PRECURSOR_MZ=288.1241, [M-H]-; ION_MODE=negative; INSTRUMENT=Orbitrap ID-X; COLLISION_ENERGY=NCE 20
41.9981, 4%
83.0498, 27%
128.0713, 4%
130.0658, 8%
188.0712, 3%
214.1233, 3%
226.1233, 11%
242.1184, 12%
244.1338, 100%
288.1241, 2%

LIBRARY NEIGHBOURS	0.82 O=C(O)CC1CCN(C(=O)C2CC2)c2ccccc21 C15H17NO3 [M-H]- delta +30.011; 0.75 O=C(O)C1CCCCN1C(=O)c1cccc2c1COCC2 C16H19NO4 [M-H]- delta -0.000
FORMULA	C16H19NO4
FRAGMENTS	244.1338 C15H18NO2-; 242.1184 C15H16NO2-; 226.1233 C15H16NO-; 130.0658 C9H8N-; 128.0713 C6H10NO2-; 83.0498 C5H7O-; 41.9981 CNO-
NEUTRAL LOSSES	CO2 (carbon dioxide) to 244.1338, CH2O2 (formic acid (or H2O + CO)) to 242.1184
DIAGNOSTIC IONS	41.9981 = cyanate
RDBE	8
SMILES	C1CC(NC(=O)C2CCCCO2)(C(=O)O)c2ccccc21
